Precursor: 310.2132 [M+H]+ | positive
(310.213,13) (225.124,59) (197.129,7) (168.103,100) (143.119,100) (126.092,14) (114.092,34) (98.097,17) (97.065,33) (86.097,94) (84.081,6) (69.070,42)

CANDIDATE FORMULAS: C16H27N3O3 (+2.2 ppm), C14H32NO4P (-3.1 ppm), C9H24FN9O2 (+7.2 ppm), C11H25F2N7O (-9.5 ppm); 14 CHNOPSFCl formulas within 10 ppm
FORMULA: C16H27N3O3
SMILES: O=C(CCNC(=O)C1CCCC1)NCC(=O)N1CCCCC1
INSTRUMENT: Bruker timsTOF Pro 2
COLLISION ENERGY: stepped 20/40/60 eV
CCS: 181.9
